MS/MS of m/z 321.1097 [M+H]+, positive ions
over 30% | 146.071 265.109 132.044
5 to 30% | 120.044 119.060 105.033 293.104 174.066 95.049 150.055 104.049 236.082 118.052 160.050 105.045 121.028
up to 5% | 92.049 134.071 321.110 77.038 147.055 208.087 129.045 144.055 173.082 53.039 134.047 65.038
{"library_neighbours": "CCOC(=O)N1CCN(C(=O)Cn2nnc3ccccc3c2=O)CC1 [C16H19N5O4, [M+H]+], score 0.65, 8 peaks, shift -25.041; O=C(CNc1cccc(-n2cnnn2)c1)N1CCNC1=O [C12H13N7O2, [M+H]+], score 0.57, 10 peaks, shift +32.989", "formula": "C16H12N6O2", "fragments": "174.066 C9H8N3O+; 146.071 C8H8N3+; 119.060 C7H7N2+", "groups": "amide, benzene ring, imidazole", "smiles": "O=C(Cn1nnc2ccccc2c1=O)Nc1nc2ccccc2[nH]1", "instrument": "Orbitrap ID-X", "collision_energy": "stepped or merged NCE 15/20/60"}
